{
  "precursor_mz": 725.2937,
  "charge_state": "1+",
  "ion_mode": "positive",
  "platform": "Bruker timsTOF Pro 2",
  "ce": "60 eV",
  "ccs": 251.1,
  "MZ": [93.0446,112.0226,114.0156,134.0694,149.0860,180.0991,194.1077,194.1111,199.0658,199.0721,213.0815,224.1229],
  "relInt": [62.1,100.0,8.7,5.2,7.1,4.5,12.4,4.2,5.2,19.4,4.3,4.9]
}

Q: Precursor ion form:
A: [2M+H]+
Q: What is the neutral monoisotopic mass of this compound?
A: 362.1437
Q: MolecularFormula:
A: C15H19FN8S
Q: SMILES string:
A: C1(CN(C)c2ccc3nnnn3n2)CC(F)CN1Cc1scnc1C
